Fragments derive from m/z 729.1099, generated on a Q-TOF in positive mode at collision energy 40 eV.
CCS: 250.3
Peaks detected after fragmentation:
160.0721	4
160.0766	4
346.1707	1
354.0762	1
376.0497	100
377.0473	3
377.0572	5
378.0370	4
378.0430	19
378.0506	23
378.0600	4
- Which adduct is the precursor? [2M+Na]+
- what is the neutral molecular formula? C15H16ClN3O3S
- how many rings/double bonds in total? 9
- Record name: 3-chloro-2-cyano-N-{6-oxo-5-azaspiro[3.5]nonan-9-yl}benzene-1-sulfonamide
- Output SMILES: N#Cc1c(Cl)cccc1S(=O)(=O)NC1CCC(=O)NC12CCC2
